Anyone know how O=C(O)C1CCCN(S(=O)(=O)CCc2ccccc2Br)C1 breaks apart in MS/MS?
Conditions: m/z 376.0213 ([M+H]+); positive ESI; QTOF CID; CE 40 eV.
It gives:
266.054(6)  182.981(73) [C8H8Br+]  104.062(100) [C8H8+]  103.054(13) [C8H7+]  84.081(2) [C5H10N+]
